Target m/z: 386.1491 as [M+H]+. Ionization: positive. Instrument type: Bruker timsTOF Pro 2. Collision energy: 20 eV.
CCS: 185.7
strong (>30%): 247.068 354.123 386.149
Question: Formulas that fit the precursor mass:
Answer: C18H19F4N3O2 (+1.3 ppm), C10H23F4N5O4S (+2.9 ppm), C17H24ClF4NO2 (-3.5 ppm), C15H30Cl2N3O2P (-8.9 ppm); 107 CHNOPSFCl formulas within 10 ppm
Question: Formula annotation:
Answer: C18H19F4N3O2
Question: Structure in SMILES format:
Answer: COCCN(CC(F)F)C(=O)c1nn(-c2ccc(F)c(F)c2)c2c1CCC2
